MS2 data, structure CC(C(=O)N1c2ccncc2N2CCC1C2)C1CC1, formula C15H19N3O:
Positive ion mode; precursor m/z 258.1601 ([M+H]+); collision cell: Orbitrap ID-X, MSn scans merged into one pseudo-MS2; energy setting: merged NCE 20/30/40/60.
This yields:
(55.0540, 3);(69.0696, 4);(78.0338, 3);(79.0416, 5);(83.0852, 2);(91.0540, 2);(105.0446, 2);(120.0556, 4);(132.0555, 21);(133.0634, 37);(134.0712, 4);(162.1026, 100);(258.1603, 37)
